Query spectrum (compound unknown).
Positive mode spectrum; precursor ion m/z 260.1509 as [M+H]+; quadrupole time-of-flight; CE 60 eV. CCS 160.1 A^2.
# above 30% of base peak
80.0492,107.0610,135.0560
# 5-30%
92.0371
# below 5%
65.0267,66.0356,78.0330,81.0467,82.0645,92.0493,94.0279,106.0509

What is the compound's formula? C13H17N5O
Compound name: 6-(methylamino)-N-[1-(1H-pyrazol-1-yl)propan-2-yl]pyridine-3-carboxamide
In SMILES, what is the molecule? CNc1ccc(C(=O)NC(C)Cn2cccn2)cn1
